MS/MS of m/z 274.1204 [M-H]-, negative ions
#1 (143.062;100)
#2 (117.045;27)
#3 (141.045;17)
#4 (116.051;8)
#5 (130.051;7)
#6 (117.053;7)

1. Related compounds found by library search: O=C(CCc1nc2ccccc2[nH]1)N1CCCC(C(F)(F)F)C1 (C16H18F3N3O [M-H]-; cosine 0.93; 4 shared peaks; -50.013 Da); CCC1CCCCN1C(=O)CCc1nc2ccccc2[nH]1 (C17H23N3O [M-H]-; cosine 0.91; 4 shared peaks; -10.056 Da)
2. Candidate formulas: C14H17N3O3 (+2.5 ppm), C10H21F3NO2P (+5.4 ppm), C12H14FN7 (-6.5 ppm); 17 CHNOPSFCl formulas within 10 ppm
3. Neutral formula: C14H17N3O3
4. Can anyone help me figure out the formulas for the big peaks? 143.062 C9H7N2-; 130.051 C5H8NO3-; 117.045 C7H5N2-; 116.051 C8H6N-
5. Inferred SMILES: c1ccc2[nH]c(CCC(=O)N(C)C(C)C(=O)O)nc2c1
6. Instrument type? Bruker timsTOF Pro 2
7. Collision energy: 60 eV
8. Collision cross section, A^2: 163.1
